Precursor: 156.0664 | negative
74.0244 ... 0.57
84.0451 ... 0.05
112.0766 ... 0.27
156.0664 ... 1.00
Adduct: [M-H]-
Neutral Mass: 157.0739
Formula: C7H11NO3
Groups: carboxylic acid, amide
Smiles: C1CCC1C(=O)NCC(=O)O
Instrument: Orbitrap ID-X
Collision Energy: NCE 20%
